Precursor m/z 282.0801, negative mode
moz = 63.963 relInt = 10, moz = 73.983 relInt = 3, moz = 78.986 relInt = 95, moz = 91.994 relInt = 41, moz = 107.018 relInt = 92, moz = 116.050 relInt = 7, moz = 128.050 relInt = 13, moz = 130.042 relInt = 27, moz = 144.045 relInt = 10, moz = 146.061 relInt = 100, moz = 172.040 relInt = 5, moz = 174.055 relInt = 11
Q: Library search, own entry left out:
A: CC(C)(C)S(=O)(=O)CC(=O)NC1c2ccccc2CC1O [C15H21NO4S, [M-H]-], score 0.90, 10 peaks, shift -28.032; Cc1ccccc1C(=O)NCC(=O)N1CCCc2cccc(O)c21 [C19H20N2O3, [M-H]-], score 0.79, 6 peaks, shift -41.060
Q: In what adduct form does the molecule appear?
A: [M-H]-
Q: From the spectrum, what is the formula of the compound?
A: C13H17NO4S
Q: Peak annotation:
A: 174.055 C10H8NO2-, 146.061 C9H8NO-, 144.045 C9H6NO-, 130.042 C9H6O-, 128.050 C9H6N-, 107.018 C3H7O2S-, 91.994 C2H4O2S-, 78.986 CH3O2S-
Q: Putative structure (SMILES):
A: OC1Cc2ccccc2C1NC(=O)C(C)S(C)(=O)=O
Q: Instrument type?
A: Bruker timsTOF Pro 2
Q: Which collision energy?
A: 40 eV
Q: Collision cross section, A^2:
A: 162.5
